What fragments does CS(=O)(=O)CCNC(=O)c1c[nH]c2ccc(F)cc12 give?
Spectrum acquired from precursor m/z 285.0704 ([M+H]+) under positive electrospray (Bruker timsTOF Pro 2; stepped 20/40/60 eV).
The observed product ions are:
BIG PEAKS [> 30 %]	162.0358
MID-SIZE PEAKS [5–30 %]	134.0406,107.0295
Ion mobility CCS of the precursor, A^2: 160.3
